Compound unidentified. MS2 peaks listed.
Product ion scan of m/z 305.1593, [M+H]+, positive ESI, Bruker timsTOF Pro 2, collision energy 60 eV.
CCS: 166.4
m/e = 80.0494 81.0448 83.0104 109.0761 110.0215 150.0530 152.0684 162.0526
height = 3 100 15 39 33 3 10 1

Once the [M+H]+ adduct is accounted for, M = 305.1593 - 1.0073 = 304.1520 Da.
For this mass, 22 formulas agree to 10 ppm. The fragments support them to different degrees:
C13H19F3N4O +3.0 ppm, 100%
C11H16N10O +3.8 ppm, 100%
C15H20N4O3 -5.0 ppm, 100%
C10H20N6O5 +8.2 ppm, 98%
Coverage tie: C13H19F3N4O and C11H16N10O. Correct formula C13H19F3N4O, mass error +3.0 ppm, RDBE 5.
What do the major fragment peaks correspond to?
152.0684 C6H9F3N+, loss of C7H11N3O
150.0530 C6H7F3N+, loss of C7H13N3O
110.0215 C3H3F3N+, loss of C10H17N3O
109.0761 C6H9N2+, loss of C7H11F3N2O
83.0104 C2H2F3+, loss of C11H18N4O
81.0448 C4H5N2+, loss of C9H15F3N2O
80.0494 C5H6N+, loss of C8H14F3N3O
Substructure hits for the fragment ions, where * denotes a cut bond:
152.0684 *C1CCN(CC(F)(F)F)C1
150.0530 *C1CCN(CC(F)(F)F)C1
109.0761 *Cc1ccn(CC)n1
83.0104 *CC(F)(F)F
Answer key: N-[(1-ethyl-1H-pyrazol-3-yl)methyl]-1-(2,2,2-trifluoroethyl)pyrrolidine-3-carboxamide (C13H19F3N4O); SMILES CCn1ccc(CNC(=O)C2CCN(CC(F)(F)F)C2)n1
Stereochemistry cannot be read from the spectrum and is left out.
